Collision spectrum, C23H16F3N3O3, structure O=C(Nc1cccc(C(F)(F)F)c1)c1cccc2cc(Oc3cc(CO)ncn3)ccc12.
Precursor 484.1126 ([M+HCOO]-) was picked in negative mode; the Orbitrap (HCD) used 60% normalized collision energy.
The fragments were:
**W 0-5%** 160.0375, 166.0106, 438.1059
**M 5-30%** 125.0352, 330.0734, 186.0166, 95.0247, 221.0713
**S 30-100%** 143.0498
